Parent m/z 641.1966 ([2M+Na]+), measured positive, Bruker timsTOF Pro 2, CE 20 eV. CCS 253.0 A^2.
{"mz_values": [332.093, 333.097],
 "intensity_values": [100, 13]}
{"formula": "C15H19NO4S", "precursor_ion": "C30H38N2NaO8S2+", "fragments": "332.093 C15H19NNaO4S+"}
